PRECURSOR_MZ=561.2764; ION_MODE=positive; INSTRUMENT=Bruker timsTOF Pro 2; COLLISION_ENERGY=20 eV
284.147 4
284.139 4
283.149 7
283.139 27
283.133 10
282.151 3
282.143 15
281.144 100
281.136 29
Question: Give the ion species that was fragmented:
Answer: [2M+H]+
Question: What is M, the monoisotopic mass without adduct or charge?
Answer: 280.1342
Question: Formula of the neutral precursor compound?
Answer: C15H21ClN2O
